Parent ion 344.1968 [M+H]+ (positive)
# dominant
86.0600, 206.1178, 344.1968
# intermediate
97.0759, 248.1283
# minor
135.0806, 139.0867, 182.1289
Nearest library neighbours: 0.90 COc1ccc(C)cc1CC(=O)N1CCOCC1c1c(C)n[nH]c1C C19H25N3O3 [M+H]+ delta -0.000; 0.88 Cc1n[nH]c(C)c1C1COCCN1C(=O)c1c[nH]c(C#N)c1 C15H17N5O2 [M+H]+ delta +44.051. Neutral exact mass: 343.1896. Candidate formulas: C19H25N3O3 (-0.2 ppm), C11H27ClFN7O2 (-1.0 ppm), C11H29N5O5S (+1.7 ppm), C14H25F4N3O2 (+3.6 ppm); 19 CHNOPSFCl formulas within 5 ppm. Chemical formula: C19H25N3O3. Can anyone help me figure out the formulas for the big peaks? 248.1283 C14H18NO3+; 206.1178 C12H16NO2+; 135.0806 C9H11O+; 97.0759 C5H9N2+; 86.0600 C4H8NO+. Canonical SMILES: COc1cc(CC(=O)N2CCOCC2c2c(C)n[nH]c2C)ccc1C. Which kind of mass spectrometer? Orbitrap ID-X. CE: NCE 20.
